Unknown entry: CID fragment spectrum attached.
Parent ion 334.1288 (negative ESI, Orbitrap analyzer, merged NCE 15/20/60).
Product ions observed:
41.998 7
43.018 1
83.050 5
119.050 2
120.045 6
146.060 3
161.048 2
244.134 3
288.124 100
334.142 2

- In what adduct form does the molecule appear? [M+HCOO]-
- Identify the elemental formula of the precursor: C17H20NO6-
- Formula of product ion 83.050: C5H7O-
- Characteristic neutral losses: CH2O2 (formic acid from the adduct) to 288.124
- Which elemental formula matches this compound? C16H19NO4
- Proposed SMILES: CCOC1CC2(C1)CC2NC(=O)c1cccc(C(=O)O)c1
